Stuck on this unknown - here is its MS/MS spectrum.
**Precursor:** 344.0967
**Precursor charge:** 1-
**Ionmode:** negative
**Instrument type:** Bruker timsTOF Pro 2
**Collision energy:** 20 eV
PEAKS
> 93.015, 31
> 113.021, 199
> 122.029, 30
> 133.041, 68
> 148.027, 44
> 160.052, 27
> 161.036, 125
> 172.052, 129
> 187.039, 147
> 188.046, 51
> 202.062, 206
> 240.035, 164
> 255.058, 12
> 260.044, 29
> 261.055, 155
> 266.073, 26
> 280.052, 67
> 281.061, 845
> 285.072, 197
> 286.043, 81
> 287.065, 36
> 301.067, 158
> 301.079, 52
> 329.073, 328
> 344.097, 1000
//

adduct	[M-H]-
fragments	329.073 C15H9F2N5O2-, 172.052 C9H6N3O-, 113.021 C6H3F2-, 93.015 C6H2F-
formula	C16H13F2N5O2
groups	amide; methoxy; benzene ring; aryl fluoride
smiles	COc1ccc(NC(=O)c2ccc(F)cc2F)cc1-n1nnnc1C
